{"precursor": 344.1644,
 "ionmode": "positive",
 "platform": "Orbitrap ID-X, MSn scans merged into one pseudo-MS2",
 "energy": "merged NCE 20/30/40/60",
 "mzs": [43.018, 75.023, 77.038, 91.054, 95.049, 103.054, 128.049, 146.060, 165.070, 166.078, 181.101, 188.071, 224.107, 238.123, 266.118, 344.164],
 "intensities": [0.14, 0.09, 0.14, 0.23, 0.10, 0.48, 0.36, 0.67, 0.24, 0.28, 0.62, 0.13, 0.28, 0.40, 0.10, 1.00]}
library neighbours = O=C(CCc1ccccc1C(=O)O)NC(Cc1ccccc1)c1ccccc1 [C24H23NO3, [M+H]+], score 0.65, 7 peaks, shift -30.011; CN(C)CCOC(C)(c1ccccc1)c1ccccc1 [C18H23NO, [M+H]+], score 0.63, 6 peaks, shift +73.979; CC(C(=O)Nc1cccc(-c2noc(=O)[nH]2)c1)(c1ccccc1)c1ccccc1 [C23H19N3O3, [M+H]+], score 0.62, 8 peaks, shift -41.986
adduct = [M+H]+
neutral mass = 343.1572
formula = C23H21NO2
fragments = 238.123 C16H16NO+; 224.107 C15H14NO+; 181.101 C14H13+; 166.078 C13H10+; 165.070 C13H9+; 146.060 C9H8NO+; 128.049 C9H6N+; 103.054 C8H7+
smiles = CC(=O)c1cccc(NC(=O)C(C)(c2ccccc2)c2ccccc2)c1
